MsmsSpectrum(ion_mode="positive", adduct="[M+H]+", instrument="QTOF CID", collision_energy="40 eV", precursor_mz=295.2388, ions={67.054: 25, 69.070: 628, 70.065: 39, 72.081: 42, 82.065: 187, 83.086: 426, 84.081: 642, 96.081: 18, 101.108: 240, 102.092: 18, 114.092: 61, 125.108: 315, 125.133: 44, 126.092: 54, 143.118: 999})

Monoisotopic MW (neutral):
294.2307
Write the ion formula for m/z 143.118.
C7H15N2O+
Characteristic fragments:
70.065 = pyrrolinium (proline/pyrrolidine immonium)
Give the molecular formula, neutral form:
C17H30N2O2
SMILES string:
CC(=O)NCC1CCN(C(=O)C2CCC(C(C)C)CC2)C1
